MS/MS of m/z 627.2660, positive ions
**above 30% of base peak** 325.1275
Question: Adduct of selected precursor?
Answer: [2M+Na]+
Question: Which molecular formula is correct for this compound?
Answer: C15H18N4O3
Question: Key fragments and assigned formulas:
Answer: 325.1275 C15H18N4NaO3+
Question: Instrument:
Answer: Bruker timsTOF Pro 2
Question: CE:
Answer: 40 eV
Question: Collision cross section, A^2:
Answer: 236.3
